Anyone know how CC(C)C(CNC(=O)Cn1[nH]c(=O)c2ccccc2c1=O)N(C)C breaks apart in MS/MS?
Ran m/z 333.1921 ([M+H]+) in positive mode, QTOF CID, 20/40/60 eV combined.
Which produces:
102.034 0.17
130.029 1.00
148.040 0.18
175.051 0.65 "C9H7N2O2+"
203.046 0.78 "C10H7N2O3+"
220.072 0.17 "C10H10N3O3+"
288.135 0.53 "C15H18N3O3+"
333.193 0.89 "C17H25N4O3+"
